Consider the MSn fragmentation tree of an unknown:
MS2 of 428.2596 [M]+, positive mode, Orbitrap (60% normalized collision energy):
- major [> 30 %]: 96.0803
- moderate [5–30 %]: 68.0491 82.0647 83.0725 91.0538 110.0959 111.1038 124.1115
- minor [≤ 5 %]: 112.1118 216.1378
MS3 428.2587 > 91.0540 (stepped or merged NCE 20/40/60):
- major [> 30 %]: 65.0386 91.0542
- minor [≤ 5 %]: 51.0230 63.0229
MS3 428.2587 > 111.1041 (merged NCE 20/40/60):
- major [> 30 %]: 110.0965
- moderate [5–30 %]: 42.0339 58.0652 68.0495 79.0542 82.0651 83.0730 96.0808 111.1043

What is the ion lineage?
C29H34NO2+ -(C22H27NO2)-> C7H7+
C29H34NO2+ -(C22H21O2)-> C7H13N+
Formula	C29H34NO2+
Smiles	OC(c1ccccc1)(c1ccccc1)C12CC[N+](CCOCc3ccccc3)(CC1)CC2
Name	Umeclidinium
